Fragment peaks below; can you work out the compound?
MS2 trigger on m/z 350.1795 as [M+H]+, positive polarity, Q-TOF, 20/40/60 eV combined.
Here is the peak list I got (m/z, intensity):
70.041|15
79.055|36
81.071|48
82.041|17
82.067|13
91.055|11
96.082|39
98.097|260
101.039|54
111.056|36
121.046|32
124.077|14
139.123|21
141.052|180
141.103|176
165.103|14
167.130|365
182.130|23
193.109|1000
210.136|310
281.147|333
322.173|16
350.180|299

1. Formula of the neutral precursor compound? C17H21F2N5O
2. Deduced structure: CC(NC(=O)N1CCCC(Cn2ccnn2)C1)c1cccc(F)c1F
